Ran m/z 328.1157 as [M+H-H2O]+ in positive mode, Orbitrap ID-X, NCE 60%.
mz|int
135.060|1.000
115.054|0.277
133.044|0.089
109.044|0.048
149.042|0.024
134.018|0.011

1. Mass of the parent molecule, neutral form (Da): 345.1199
2. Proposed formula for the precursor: C19H19FNOS+
3. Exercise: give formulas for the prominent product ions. 135.060 C9H8F+; 133.044 C9H6F+; 115.054 C9H7+; 109.044 C7H6F+
4. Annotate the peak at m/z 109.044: C7H6F+
5. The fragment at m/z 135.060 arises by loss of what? C10H11NOS
6. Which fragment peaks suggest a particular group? 109.044 = fluorobenzyl
7. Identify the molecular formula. C19H20FNO2S
8. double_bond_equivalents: 10
9. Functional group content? amide, alcohol, benzene ring, thiophene, aryl fluoride
10. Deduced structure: O=C(NCC1(O)CCCc2sccc21)C1(c2ccc(F)cc2)CC1
